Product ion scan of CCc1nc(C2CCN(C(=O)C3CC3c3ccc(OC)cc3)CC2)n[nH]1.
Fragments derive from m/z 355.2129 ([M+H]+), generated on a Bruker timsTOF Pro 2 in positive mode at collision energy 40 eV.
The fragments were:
strong (>30%): 147.081 160.052 175.076 181.145
medium (5-30%): 91.054 115.055 132.057 142.042 143.049 144.057 157.065 164.118 179.130
weak (<5%): 117.070
Ion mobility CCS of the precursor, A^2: 190.4
